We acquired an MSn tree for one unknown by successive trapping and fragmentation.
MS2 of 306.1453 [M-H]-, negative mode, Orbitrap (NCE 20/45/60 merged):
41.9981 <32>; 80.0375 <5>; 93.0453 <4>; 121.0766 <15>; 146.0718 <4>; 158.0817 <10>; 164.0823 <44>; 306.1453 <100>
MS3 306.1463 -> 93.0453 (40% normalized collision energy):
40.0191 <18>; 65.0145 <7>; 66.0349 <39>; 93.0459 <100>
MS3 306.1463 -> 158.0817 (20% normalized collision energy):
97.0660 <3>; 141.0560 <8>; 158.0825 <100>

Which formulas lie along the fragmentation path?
C15H20N3O4- -(C10H15NO4)-> C5H5N2-
C15H20N3O4- -(C8H8N2O)-> C7H12NO3-
FORMULA	C15H21N3O4
SMILES	O=C(O)CC1(NC(=O)C2CCc3cncn3C2)CCCOC1
